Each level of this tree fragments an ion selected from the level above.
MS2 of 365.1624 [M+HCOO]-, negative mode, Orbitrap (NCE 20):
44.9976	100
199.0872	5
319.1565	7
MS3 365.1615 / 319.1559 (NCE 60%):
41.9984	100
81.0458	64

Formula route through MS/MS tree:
C20H21N4O3-, minus CH2O2 gives C19H19N4O-
1. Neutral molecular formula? C19H20N4O
2. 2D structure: O=C(NCc1cccc2ccccc12)NC1CCn2nccc2C1
